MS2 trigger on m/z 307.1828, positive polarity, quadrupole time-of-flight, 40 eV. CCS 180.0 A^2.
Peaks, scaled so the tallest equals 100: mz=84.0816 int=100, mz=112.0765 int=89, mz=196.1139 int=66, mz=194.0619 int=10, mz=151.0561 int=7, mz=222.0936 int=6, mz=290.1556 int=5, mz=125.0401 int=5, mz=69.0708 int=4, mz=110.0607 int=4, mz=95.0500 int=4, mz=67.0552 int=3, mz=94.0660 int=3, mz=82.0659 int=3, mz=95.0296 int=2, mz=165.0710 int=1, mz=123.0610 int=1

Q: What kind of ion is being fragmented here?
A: [M+H]+
Q: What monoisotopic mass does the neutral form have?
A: 306.1744
Q: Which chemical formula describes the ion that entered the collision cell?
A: C17H24FN2O2+
Q: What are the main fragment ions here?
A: 196.1139 C11H15FNO+; 194.0619 C10H9FNO2+; 151.0561 C9H8FO+; 112.0765 C6H10NO+; 84.0816 C5H10N+
Q: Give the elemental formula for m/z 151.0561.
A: C9H8FO+
Q: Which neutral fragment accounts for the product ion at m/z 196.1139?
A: C6H9NO
Q: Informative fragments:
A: 84.0816 = tetrahydropyridinium (piperidine type)
Q: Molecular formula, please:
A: C17H23FN2O2
Q: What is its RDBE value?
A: 7
Q: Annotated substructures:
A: amide; primary amine; benzene ring; piperidine; aryl fluoride
Q: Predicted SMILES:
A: NC1CCC(C(=O)N2CCC(Oc3ccc(F)cc3)CC2)C1
Q: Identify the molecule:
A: 3-[4-(4-fluorophenoxy)piperidine-1-carbonyl]cyclopentan-1-amine
